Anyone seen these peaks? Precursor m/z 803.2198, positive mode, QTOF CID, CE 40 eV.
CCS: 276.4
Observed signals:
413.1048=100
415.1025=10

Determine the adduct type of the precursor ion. [2M+Na]+. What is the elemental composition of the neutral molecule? C21H18N4O2S. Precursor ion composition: C42H36N8NaO4S2+.
